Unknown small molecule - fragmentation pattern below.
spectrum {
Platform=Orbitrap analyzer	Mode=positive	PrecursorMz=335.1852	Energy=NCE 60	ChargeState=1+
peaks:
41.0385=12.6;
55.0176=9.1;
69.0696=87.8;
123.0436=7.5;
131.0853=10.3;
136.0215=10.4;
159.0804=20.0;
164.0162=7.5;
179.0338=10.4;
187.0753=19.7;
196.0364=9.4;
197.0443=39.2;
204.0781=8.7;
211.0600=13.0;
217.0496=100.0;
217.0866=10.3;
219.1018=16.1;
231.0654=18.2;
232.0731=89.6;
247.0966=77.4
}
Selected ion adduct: [M+H]+
Monoisotopic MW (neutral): 334.1780
Formula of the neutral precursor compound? C19H26O5
What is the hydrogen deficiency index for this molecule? 7
Compound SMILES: COC(=O)c1c2c(c(OC)c3c1CCC(C)(C)O3)OC(C)(C)CC2
